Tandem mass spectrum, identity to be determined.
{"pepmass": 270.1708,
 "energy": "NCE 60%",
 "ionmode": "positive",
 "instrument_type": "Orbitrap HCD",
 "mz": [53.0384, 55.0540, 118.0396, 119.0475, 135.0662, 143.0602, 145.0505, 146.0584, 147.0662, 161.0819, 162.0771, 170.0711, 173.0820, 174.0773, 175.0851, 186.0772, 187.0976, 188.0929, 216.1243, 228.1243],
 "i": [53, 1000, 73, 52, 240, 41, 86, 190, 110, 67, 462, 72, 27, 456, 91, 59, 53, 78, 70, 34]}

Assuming [M+H]+, subtracting the adduct gives 270.1708 - 1.0073 = 269.1635 Da for the neutral.
We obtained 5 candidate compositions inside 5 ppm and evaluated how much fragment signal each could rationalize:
C7H23N7O2S +0.5 ppm, 34%
C11H24FNO5 -1.2 ppm, 3%
C15H19N5 -1.9 ppm, 100%
C14H23NO4 +3.0 ppm, 32%
C12H25F2NOS +3.8 ppm, 30%
m/z 175.0851 fits C8H9N5+ from C15H19N5 but has no sub-formula in C7H23N7O2S.
Formula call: C15H19N5 | -1.9 ppm | RDBE 9
Breaking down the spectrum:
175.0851 C8H9N5+, loss of C7H11
174.0773 C8H8N5+, loss of C7H12
162.0771 C7H8N5+, loss of C8H12
147.0662 C7H7N4+, loss of C8H13N
146.0584 C7H6N4+, loss of C8H14N
145.0505 C7H5N4+, loss of C8H15N
55.0540 C4H7+, loss of C11H13N5
The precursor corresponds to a C15H19N5 species with structure Nc1ccc2c(N(CC3CC3)CC3CC3)ncnc2n1.
